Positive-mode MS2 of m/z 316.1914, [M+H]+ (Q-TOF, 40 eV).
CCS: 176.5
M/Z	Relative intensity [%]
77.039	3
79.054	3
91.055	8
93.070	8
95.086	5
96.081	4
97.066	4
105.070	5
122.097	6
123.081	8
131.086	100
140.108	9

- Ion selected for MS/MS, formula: C19H26NO3+
- Main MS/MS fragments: 140.108 C8H14NO+, 131.086 C10H11+, 123.081 C8H11O+
- Give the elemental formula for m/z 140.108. C8H14NO+
- Characteristic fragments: 91.055 = benzyl/tropylium, 77.039 = phenyl
- Which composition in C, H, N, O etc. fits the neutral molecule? C19H25NO3
- RDB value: 8
- Key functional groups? amide; alcohol; benzene ring
- Please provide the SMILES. c12ccc(CC(=O)NC3CC(O)C34CCOCC4)cc1CCC2
- What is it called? 2-(2,3-dihydro-1H-inden-5-yl)-N-[(1R,3R)-3-hydroxy-7-oxaspiro[3.5]nonan-1-yl]acetamide
